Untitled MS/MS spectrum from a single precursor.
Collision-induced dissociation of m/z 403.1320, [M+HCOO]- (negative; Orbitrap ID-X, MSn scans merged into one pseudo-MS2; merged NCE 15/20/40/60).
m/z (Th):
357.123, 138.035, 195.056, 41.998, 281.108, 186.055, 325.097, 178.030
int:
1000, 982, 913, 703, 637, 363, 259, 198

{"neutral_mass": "358.1329", "diagnostic_ions": "41.998 = cyanate", "formula": "C19H19FN2O4", "rdbe": "11", "smiles": "COC(=O)C(Cc1ccccc1)NC(=O)CNC(=O)c1ccc(F)cc1"}
